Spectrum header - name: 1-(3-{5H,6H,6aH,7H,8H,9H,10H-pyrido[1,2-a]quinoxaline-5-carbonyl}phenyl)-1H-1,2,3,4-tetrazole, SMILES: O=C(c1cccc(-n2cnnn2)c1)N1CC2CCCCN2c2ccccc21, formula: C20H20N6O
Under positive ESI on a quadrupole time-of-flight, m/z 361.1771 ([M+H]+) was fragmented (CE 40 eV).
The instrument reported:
[145.0409, 1.00]
[188.1315, 0.84] C12H16N2+
[117.0454, 0.75]
[90.0345, 0.32] C6H4N+
[187.1238, 0.31] C12H15N2+
[132.0688, 0.09] C8H8N2+
[159.0933, 0.05] C10H11N2+
[173.1078, 0.03] C11H13N2+
[135.0561, 0.03]
[131.0606, 0.02] C8H7N2+
[147.0925, 0.02] C9H11N2+
CCS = 185.8
